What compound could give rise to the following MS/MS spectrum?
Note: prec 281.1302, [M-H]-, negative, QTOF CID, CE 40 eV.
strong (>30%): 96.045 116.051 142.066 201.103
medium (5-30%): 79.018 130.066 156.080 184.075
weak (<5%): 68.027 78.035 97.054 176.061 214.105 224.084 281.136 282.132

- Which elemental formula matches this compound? C17H18N2O2
- Molecular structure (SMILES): [nH]1cc(CCCC(=O)NCc2ccco2)c2ccccc12
